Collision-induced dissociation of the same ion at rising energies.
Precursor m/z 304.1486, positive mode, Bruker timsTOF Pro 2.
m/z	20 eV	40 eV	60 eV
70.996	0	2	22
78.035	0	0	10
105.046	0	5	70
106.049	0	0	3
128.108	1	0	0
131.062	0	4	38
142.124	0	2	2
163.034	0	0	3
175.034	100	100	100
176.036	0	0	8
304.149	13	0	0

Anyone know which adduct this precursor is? [M+H]+. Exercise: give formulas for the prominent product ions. 175.034 C9H7N2S+, 78.035 C5H4N+. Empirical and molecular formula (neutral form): C16H21N3OS. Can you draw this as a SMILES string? CC1CC(CO)CCN1Cc1cnc(-c2ccccn2)s1.
